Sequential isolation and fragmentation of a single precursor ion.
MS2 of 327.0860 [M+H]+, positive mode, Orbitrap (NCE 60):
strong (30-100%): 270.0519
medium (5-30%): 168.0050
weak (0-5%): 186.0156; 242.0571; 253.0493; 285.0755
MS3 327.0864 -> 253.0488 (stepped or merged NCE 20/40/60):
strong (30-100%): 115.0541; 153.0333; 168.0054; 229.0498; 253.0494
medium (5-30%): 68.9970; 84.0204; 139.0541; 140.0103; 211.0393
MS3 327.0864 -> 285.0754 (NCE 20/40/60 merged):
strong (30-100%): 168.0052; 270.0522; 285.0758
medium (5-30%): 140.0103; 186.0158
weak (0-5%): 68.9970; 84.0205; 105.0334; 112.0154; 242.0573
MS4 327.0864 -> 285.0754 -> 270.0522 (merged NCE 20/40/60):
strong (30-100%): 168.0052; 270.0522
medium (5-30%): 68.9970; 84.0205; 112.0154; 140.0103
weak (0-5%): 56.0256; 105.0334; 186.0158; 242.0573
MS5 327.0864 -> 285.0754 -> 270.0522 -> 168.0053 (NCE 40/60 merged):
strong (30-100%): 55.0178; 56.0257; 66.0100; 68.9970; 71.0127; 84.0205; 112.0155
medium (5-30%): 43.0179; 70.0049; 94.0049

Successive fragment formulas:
C18H15O6+ -(C3H6O2)-> C15H9O4+
C18H15O6+ -(C2H2O)-> C16H13O5+ -(CH3)-> C15H10O5+
Formula: C18H14O6
Smiles: COc1c(OC(C)=O)cc(O)c2c(=O)cc(-c3ccccc3)oc12
